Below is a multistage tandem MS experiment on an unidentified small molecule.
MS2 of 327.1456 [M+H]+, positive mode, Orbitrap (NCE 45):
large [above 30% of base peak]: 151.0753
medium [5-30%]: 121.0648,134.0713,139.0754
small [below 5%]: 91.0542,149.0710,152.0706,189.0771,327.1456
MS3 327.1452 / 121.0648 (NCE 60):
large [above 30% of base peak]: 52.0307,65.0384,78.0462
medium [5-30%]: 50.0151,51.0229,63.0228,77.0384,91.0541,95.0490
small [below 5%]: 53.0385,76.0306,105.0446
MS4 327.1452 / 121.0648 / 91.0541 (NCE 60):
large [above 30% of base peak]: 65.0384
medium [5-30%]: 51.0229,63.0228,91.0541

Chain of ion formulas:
C17H19N4O3+, minus C9H10N4O2 gives C8H9O+, minus CH2O gives C7H7+
Empirical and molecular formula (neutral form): C17H18N4O3. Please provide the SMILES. COc1ccc(CNC(=O)c2ccc3nc(C)cn3n2)c(OC)c1.
